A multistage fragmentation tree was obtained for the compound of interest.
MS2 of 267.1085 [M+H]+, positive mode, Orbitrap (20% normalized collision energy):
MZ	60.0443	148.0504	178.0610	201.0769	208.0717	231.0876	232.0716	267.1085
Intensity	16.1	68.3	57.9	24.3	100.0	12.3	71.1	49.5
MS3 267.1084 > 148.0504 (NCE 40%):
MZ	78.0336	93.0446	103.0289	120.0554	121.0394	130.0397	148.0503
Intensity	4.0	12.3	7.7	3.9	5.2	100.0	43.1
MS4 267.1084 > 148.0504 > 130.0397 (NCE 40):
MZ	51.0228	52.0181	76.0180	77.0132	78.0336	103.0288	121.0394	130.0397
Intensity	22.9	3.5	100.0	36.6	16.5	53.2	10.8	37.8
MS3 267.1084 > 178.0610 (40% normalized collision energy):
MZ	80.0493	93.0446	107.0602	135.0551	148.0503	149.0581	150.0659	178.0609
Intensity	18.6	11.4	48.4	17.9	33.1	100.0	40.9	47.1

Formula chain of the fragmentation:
C11H15N4O4+ -(C4H9NO3)-> C7H6N3O+ -(H2O)-> C7H4N3+
C11H15N4O4+ -(C3H7NO2)-> C8H8N3O2+
Q: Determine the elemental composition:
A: C11H14N4O4
Q: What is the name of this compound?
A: Forodesine
Q: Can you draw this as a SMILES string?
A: O=c1nc[nH]c2c(C3NC(CO)C(O)C3O)c[nH]c12
